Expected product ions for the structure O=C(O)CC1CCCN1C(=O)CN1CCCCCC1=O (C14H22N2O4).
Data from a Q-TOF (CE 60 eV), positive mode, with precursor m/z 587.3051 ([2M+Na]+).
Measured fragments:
strong (>30%): 305.148 [C14H22N2NaO4+] 194.079 [C8H13NNaO3+] 176.069 [C8H11NNaO2+]
medium (5-30%): 152.068 [C6H11NNaO2+] 126.092 [C7H12NO+]
weak (<5%): 154.086 [C8H12NO2+] 114.115 [C6H14N2+] 99.092 [C5H11N2+] 72.081 [C4H10N+]
Collision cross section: 232.1
